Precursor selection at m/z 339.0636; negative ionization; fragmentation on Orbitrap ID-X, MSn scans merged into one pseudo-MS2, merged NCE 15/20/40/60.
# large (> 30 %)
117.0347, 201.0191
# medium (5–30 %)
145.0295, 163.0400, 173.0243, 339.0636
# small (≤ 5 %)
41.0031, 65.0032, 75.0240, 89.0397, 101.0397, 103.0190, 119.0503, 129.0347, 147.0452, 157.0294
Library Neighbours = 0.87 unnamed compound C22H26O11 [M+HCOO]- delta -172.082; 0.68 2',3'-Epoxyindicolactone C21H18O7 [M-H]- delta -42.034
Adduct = [M+Cl]-
Candidate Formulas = C16H16O6 (-1.6 ppm), C13H8N10 (+2.8 ppm), C9H16N6O4S (-3.9 ppm), C14H16ClF3N2 (-4.0 ppm), C10H22Cl2N2O4 (-4.8 ppm); 27 CHNOPSFCl formulas within 5 ppm
Formula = C16H16O6
Fragments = 201.0191 C11H5O4-, 173.0243 C10H5O3-
Class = Coumarins and derivatives
Np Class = Shikimates and Phenylpropanoids / Coumarins / Furocoumarins
Smiles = c1(OCC(O)C(C)(C)O)c2ccoc2cc2oc(=O)ccc12
Name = Oxypeucedanin
Reported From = Prangos pabularia, Prangos latiloba, Prangos bucharica, Angelica dahurica and 10 more
